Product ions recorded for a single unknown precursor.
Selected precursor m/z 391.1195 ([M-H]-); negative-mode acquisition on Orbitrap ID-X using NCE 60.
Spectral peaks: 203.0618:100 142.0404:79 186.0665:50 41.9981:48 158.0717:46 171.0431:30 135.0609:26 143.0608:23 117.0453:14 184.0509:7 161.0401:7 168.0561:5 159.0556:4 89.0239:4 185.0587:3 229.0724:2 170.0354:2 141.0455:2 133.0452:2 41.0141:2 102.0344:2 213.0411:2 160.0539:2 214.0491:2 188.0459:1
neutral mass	392.1285
precursor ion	C21H16FN4O3-
fragments	186.0665 C10H8N3O-, 158.0717 C9H8N3-, 41.9981 CNO-
diagnostic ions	41.9981 = cyanate
formula	C21H17FN4O3
rdbe	15
groups	imide, urea, benzene ring, aryl fluoride
smiles	c1cc(-c2noc(C3CC3c3ccc(F)cc3)n2)cc(C2(C)NC(=O)NC2=O)c1
